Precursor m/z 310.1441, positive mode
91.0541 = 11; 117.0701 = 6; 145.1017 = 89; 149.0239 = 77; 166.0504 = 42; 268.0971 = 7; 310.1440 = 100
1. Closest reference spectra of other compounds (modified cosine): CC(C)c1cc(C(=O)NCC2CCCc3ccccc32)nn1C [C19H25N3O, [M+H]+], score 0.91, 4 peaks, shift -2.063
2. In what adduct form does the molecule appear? [M+H]+
3. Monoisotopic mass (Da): 309.1365
4. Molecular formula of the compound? C19H19NO3
5. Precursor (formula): C19H20NO3+
6. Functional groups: carboxylic acid, amide, benzene ring
7. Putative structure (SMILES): O=C(O)c1ccc(C(=O)NC(Cc2ccccc2)C2CC2)cc1
8. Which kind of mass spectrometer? Bruker timsTOF Pro 2
9. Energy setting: 20 eV
10. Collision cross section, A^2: 175.6
